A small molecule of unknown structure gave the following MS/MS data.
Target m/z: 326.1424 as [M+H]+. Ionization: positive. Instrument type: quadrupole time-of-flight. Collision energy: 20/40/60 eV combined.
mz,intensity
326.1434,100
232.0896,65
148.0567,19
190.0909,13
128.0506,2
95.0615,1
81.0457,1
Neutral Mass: 325.1339
Precursor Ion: C17H17FN5O+
Fragments: 232.0896 C12H11FN3O+; 190.0909 C11H11FN2+
Formula: C17H16FN5O
Rdbe: 12
Groups: amide, benzene ring, imidazole, aryl fluoride
Smiles: Cc1cnc(C(=O)NCc2ccc(-n3ccnc3C)c(F)c2)cn1
